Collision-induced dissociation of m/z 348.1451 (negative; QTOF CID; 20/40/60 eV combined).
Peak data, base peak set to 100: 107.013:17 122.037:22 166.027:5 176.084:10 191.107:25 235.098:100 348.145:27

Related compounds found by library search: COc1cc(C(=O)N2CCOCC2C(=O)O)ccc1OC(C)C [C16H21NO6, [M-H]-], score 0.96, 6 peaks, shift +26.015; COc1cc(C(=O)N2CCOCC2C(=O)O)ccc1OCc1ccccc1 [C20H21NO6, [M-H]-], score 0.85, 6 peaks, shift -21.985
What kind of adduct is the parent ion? [M-H]-
Formula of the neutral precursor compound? C18H23NO6
From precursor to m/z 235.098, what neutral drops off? C5H7NO2
rdbe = 8
Key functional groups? carboxylic acid; amide; methoxy; benzene ring; morpholine
Candidate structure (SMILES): COc1cc(C(=O)N2CCOCC2C(=O)O)ccc1OC1CCCC1
